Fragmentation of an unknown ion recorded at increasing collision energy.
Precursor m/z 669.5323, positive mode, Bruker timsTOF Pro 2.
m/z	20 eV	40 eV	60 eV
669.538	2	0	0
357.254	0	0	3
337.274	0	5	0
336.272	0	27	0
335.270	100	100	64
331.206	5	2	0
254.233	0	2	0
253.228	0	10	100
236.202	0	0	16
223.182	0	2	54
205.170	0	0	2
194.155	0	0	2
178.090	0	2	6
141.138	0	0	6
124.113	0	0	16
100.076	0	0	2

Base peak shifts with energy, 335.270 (C20H35N2O2+) first, then 253.228 (C15H29N2O+) at the top of the ramp.
1. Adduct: [2M+H]+
2. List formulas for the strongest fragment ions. 335.270 C20H35N2O2+; 253.228 C15H29N2O+; 236.202 C15H26NO+; 223.182 C13H23N2O+; 124.113 C8H14N+
3. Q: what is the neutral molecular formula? C20H34N2O2
4. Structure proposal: CC(C)(C)CCC(=O)N1CC2CCC(NC(=O)C3CCC3)CC2C1
